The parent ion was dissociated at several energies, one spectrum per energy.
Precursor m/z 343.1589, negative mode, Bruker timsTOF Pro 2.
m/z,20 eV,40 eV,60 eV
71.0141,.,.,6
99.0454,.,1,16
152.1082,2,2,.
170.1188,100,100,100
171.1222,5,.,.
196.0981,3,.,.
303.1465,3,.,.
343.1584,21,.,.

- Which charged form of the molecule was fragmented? [M-H]-
- Top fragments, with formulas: 170.1188 C9H16NO2-; 99.0454 C5H7O2-
- Empirical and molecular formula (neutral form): C15H22F2N4O3
- What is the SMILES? CC(NC(=O)Nc1cnn(C)c1C(F)F)C1CC(C(=O)O)C1(C)C
